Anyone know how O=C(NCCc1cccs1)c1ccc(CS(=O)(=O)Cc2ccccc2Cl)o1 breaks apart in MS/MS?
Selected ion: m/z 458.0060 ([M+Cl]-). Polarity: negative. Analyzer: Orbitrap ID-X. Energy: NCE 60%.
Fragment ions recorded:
ABUNDANT (above 30% of base peak): 44.998 125.016 154.086
